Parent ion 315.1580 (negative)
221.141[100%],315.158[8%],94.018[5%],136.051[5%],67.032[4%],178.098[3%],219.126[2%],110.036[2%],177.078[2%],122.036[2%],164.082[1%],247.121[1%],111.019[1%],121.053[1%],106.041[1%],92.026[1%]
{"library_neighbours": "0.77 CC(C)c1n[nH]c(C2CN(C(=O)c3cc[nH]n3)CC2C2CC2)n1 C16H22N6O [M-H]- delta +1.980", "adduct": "[M-H]-", "neutral_mass": "316.1648", "formula": "C15H20N6O2", "smiles": "CCCC1CN(C(=O)c2cn[nH]c2)CCN1C(=O)c1cn[nH]c1", "instrument": "Bruker timsTOF Pro 2", "collision_energy": "40 eV", "ccs": "180.8"}
